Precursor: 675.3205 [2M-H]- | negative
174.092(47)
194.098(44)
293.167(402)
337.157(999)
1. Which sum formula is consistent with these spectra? C17H23FN2O4
2. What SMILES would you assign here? CC(C)CC(=O)Nc1ccc(C(=O)NC(C(=O)O)C(C)C)cc1F
3. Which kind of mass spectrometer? Bruker timsTOF Pro 2
4. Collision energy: 40 eV
5. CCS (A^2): 263.9
